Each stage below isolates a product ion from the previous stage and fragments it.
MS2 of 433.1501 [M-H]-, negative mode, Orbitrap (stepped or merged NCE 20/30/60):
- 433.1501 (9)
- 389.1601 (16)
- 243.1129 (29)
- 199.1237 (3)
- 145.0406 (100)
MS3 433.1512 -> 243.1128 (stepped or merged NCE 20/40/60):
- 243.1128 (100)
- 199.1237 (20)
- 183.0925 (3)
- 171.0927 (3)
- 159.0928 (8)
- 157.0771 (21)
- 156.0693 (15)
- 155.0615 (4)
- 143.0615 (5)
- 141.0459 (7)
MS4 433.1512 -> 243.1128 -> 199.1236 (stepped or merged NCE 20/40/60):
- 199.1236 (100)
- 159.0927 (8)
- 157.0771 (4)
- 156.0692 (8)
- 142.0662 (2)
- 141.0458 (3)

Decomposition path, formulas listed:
C23H21N4O5- -(C9H6N2O3)-> C14H15N2O2- -(CO2)-> C13H15N2-
FORMULA	C23H22N4O5
NAME	Tryptoquivaline Q
SMILES	CC1(C)NC2N(C1=O)c1ccccc1C2(O)CC(C(=O)O)n1cnc2ccccc2c1=O
